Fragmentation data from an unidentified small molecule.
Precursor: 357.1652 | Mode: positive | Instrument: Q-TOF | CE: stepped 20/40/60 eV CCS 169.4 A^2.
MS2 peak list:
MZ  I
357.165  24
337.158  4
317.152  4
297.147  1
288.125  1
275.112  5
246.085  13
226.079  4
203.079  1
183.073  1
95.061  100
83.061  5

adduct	[M+H]+
formula	C15H19F3N6O
smiles	Cn1cc(CNC(=O)NCC2CCc3nc(C(F)(F)F)cn3C2)cn1
